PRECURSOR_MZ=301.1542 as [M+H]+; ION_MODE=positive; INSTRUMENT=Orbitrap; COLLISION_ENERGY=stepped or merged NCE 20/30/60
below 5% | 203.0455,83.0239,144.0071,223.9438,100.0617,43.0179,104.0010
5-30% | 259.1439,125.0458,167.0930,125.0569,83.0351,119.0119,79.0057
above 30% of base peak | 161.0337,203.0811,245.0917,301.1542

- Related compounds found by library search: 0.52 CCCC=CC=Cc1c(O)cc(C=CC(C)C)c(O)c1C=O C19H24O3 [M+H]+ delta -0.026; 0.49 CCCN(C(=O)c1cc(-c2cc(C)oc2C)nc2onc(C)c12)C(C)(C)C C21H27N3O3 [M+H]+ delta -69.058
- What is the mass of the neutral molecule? 300.1465
- Which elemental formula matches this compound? C12H21ClN6O
- Groups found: amide; aryl chloride
- Elucidated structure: CCCCN(NC(C)=O)c1nc(Cl)nc(NC(C)C)n1
- What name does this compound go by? Acetic acid N'-butyl-N'-(4-chloro-6-isopropylamino-[1,3,5]triazin-2-yl)-hydrazide
